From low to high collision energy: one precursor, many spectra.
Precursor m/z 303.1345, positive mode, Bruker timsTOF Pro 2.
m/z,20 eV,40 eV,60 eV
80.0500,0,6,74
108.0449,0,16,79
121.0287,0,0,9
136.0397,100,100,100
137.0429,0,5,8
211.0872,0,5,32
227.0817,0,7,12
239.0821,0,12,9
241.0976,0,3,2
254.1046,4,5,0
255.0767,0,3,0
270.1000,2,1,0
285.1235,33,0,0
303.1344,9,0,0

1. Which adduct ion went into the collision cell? [M+H]+
2. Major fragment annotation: 285.1235 C16H17N2O3+; 239.0821 C14H11N2O2+; 227.0817 C13H11N2O2+; 211.0872 C13H11N2O+; 136.0397 C7H6NO2+; 108.0449 C6H6NO+; 80.0500 C5H6N+
3. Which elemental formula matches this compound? C16H18N2O4
4. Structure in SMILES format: COc1cc(C)c(NC(=O)c2ccc(C)[nH]c2=O)cc1OC
